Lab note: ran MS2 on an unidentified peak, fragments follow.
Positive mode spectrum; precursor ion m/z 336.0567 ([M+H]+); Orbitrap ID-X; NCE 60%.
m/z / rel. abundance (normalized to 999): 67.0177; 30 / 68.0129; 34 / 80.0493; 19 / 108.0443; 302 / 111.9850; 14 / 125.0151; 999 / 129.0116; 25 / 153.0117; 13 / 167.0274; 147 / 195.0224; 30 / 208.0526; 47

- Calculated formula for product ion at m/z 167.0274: C7H7N2OS+
- Molecular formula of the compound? C15H14ClN3O2S
- Count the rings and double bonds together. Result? 10
- Suggested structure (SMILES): O=C(CC1CSc2nccc(=O)n21)NCc1ccccc1Cl
